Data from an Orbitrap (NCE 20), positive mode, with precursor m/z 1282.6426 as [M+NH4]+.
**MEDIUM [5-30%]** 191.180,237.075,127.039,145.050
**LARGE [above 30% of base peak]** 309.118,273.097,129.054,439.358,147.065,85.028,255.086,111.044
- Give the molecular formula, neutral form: C60H96O28
- Compound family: Prenol lipids / Terpene glycosides
- Proposed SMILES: O1C(OC2CCC3(C)C(CCC4(C)C3CC=C3C5CC(C)(C)CCC5(C(=O)OC5OC(COC6OC(CO)C(OC7OC(C)C(O)C(O)C7O)C(O)C6O)C(O)C(O)C5O)CCC34C)C2(C)C)C(O)C(OC2OC(CO)C(O)C(O)C2O)C(O)C1C(=O)O
